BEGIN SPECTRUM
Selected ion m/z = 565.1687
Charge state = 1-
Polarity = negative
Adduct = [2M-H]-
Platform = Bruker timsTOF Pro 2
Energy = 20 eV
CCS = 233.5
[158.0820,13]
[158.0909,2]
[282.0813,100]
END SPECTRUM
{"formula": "C13H17NO4S", "fragments": "282.0813 C13H16NO4S-, 158.0820 C7H12NO3-", "smiles": "O=C(O)CN(C(=O)Cc1cccs1)C1CCOCC1"}
